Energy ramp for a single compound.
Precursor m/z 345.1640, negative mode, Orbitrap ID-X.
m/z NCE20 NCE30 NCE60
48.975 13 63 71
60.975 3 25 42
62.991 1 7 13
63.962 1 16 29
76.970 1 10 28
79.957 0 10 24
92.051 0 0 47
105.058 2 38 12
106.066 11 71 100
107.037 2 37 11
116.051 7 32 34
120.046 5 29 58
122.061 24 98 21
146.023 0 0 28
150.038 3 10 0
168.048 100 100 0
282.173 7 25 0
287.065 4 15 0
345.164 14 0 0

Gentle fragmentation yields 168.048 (C8H10NOS-) as the main ion, while stronger fragmentation makes 106.066 (C7H8N-) the main ion.
1. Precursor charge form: [M-H]-
2. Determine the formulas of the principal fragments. 282.173 C18H22N2O-, 168.048 C8H10NOS-, 122.061 C7H8NO-, 120.046 C7H6NO-, 116.051 C8H6N-, 107.037 C6H5NO-, 106.066 C7H8N-, 105.058 C7H7N-
3. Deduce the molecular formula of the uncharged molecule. C19H26N2O2S
4. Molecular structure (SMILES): C[S+]([O-])Cc1ccccc1NC(=O)NC1CC2CC1C1CCCC21
